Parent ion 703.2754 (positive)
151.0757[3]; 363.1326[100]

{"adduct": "[2M+Na]+", "formula": "C19H20N2O4", "groups": "amide; methoxy; nitrile; benzene ring", "name": "2-(2-cyanophenoxy)-N-[(2,4-dimethoxyphenyl)methyl]-N-methylacetamide", "smiles": "COc1ccc(CN(C)C(=O)COc2ccccc2C#N)c(OC)c1", "instrument": "Bruker timsTOF Pro 2", "collision_energy": "40 eV", "ccs": "264.5"}
